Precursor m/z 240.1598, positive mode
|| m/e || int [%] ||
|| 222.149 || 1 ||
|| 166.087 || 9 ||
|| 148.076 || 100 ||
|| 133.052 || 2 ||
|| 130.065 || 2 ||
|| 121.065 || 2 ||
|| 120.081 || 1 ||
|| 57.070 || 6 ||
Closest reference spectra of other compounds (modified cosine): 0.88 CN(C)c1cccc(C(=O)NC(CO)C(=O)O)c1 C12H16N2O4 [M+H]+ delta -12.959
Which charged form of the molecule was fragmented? [M+H]+
Which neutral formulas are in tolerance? C6H21N7OS (-1.3 ppm), C13H21NO3 (+1.6 ppm), C11H23F2NS (+2.5 ppm), C10H22FNO4 (-3.2 ppm)
What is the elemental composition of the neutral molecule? C13H21NO3
Assign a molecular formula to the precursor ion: C13H22NO3+
Top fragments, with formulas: 166.087 C9H12NO2+; 148.076 C9H10NO+; 57.070 C4H9+
Identify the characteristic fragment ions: 57.070 = butyl cation
Assign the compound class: Benzyl alcohols
Compound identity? Salbutamol
Give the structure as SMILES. CC(C)(C)NCC(O)c1ccc(O)c(CO)c1
Instrument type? Orbitrap ID-X
Collision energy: NCE 30
